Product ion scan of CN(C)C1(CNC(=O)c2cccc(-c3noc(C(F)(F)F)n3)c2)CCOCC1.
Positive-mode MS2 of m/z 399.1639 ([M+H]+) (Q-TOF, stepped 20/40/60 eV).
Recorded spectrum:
90.0345:3,97.0655:20 "C6H9O+",116.0378:5,144.0328:10,163.0311:3,193.0219:3,213.0283:2,241.0230:100 "C10H4F3N2O2+",258.0494:5 "C10H7F3N3O2+",324.0955:11 "C15H13F3N3O2+",336.0955:3 "C16H13F3N3O2+",354.1063:63 "C16H15F3N3O3+",399.1640:83 "C18H22F3N4O3+"
